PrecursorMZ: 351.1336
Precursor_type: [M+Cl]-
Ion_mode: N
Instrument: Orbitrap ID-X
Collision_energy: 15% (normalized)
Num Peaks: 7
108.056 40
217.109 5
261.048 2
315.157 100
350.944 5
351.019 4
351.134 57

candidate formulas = C11H25FN2O7 (-1.2 ppm), C15H20N6O2 (-1.8 ppm), C12H26F2N2O3S (+3.1 ppm), C17H29ClOS (+4.5 ppm); 15 CHNOPSFCl formulas within 5 ppm
formula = C15H20N6O2
precursor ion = C15H20ClN6O2-
fragments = 315.157 C15H19N6O2-, 217.109 C11H13N4O-, 108.056 C5H6N3-
groups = urea, pyrazole, pyrimidine
smiles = Cc1ncc(NC(=O)NC2CCCC2Oc2cnn(C)c2)cn1
